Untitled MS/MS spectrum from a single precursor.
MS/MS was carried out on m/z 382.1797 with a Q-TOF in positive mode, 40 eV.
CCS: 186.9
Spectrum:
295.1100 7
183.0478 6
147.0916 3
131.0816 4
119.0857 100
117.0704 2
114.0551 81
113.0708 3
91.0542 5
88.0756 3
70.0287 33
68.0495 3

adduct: [M+H]+
neutral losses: C4H9NO (morpholine) to 295.1100
formula: C18H27N3O4S
smiles: c1(C)cc(C)cc(C)c1S(=O)(=O)N1CCN(C(=O)N2CCOCC2)CC1
